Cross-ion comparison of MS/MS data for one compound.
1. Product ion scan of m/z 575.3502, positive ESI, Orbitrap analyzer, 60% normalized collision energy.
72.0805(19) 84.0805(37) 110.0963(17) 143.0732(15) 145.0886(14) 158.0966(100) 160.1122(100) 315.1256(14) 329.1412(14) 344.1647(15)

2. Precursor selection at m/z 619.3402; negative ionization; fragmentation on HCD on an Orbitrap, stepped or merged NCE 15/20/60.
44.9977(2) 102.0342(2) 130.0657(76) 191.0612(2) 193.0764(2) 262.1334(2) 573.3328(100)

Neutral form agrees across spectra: 574.3429 from 575.3502 as [M+H]+; 574.3420 from 619.3402 as [M+HCOO]-.
Chemical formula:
C36H42N6O
What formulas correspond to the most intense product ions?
from the [M+HCOO]- precursor, 573.3328 C36H41N6O-, 130.0657 C9H8N-
Chemotaxonomic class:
Benzene and substituted derivatives / Biphenyls and derivatives
Translate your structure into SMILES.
Cc1cn(CCN2CCN(c3ccccc3-c3cc(C#N)cc(C(=O)NCCCN4CCCC4)c3)CC2)c2ccccc12
